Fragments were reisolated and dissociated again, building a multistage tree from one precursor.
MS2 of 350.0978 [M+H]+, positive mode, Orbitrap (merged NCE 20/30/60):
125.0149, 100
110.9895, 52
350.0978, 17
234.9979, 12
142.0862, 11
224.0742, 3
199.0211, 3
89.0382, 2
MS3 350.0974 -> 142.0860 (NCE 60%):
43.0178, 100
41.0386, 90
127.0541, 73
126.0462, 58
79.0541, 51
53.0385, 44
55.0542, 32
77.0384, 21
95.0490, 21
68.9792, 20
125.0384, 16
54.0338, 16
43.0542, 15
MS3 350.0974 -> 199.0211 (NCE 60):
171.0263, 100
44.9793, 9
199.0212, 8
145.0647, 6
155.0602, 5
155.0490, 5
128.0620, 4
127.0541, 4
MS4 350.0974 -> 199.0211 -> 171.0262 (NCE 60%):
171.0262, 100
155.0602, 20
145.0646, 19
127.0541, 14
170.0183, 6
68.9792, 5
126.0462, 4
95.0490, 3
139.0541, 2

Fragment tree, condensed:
C18H21ClNO2S+ -(C11H9ClS)-> C7H12NO2+
1. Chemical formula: C18H20ClNO2S
2. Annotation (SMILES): O=C(c1ccsc1)N1CCC(COCc2ccc(Cl)cc2)CC1
